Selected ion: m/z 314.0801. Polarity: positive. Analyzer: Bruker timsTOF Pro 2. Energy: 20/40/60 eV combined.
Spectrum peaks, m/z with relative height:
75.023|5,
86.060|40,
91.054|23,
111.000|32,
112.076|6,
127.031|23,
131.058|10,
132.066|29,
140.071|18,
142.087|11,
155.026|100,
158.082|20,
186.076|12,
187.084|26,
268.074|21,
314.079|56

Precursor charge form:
[M+H]+
Possible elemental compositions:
C12H21ClFNOS2 (-2.8 ppm), C14H16ClNO5 (+3.6 ppm), C9H17Cl2N5O3 (+6.3 ppm); 59 CHNOPSFCl formulas within 10 ppm
Formula:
C14H16ClNO5
Exercise: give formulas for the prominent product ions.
155.026 C8H8ClO+, 111.000 C6H4Cl+, 86.060 C4H8NO+
Compute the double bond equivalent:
7
What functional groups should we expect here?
carboxylic acid, amide, benzene ring, morpholine, aryl chloride
Best-matching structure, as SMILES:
CC(Oc1ccc(Cl)cc1)C(=O)N1CCOC(C(=O)O)C1
